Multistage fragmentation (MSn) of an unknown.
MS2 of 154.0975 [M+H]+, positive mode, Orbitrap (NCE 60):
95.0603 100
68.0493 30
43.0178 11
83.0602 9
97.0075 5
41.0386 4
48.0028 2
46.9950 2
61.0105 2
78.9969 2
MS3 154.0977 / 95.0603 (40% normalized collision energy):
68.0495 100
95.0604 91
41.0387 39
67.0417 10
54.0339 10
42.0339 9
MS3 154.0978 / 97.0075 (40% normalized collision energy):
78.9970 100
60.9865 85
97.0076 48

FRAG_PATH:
C7H12N3O+, minus C2H5NO gives C5H7N2+
Q: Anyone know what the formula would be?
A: C7H11N3O
Q: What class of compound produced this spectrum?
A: Carboxylic acid derivatives
Q: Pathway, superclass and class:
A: Alkaloids / Histidine alkaloids
Q: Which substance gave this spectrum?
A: N-Acetylhistamine
Q: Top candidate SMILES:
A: CC(=O)NCCc1cnc[nH]1
Q: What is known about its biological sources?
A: Spinacia oleracea, Caenorhabditis elegans
